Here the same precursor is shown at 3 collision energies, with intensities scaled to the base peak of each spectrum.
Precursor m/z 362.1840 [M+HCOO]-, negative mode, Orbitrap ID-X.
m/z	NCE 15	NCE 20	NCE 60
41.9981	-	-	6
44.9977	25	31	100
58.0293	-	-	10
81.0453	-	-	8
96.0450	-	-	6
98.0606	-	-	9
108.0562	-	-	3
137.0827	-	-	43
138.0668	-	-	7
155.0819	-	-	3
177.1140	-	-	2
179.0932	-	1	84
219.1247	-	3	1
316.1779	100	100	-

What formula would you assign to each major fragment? 316.1779 C16H22N5O2-; 179.0932 C8H11N4O-; 137.0827 C6H9N4-; 58.0293 C2H4NO-
Empirical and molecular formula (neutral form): C16H23N5O2
Structure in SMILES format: O=C(CC1CCCC(=O)N1)NCc1nnc(C2CC2)n1C1CC1
